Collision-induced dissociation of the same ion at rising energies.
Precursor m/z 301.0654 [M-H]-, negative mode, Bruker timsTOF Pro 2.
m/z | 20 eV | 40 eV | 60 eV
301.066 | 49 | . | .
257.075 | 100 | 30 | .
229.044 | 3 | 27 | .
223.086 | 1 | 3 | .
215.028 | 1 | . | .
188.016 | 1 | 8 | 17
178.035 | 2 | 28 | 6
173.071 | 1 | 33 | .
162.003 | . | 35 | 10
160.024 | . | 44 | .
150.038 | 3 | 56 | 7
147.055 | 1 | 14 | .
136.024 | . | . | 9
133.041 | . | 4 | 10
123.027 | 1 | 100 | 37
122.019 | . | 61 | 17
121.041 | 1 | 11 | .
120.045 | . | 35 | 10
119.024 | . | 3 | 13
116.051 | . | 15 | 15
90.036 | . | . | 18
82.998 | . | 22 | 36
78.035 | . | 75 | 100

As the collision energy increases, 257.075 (C14H13N2OS-) gives way to 78.035 (C5H4N-) as the dominant ion.
Fragments: 257.075 C14H13N2OS-; 229.044 C12H9N2OS-; 173.071 C10H9N2O-; 160.024 C9H6NS-; 150.038 C8H8NS-; 147.055 C8H7N2O-; 133.041 C7H5N2O-; 123.027 C7H7S-
Formula: C15H14N2O3S
Smiles: O=C(O)c1ccc(C(=O)N2CCCC2c2ccsc2)cn1
